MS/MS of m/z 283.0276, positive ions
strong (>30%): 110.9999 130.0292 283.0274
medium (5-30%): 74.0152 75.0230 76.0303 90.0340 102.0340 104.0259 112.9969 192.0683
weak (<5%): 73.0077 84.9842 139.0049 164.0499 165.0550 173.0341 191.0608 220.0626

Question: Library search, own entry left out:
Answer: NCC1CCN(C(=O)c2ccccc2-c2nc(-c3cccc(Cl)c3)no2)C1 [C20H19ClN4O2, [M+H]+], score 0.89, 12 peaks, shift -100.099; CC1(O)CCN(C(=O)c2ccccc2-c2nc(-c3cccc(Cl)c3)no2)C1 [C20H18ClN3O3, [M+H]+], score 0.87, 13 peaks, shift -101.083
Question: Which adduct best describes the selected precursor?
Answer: [M+H-NH3]+
Question: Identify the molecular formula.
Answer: C15H10ClN3O2
Question: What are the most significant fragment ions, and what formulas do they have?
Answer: 130.0292 C8H4NO+, 110.9999 C6H4Cl+, 75.0230 C6H3+
Question: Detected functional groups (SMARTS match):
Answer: amide; benzene ring; aryl chloride
Question: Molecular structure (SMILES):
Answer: NC(=O)c1ccccc1-c1nc(-c2cccc(Cl)c2)no1
Question: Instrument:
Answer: Bruker timsTOF Pro 2
Question: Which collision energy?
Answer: 20/40/60 eV combined
Question: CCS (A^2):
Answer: 162.9
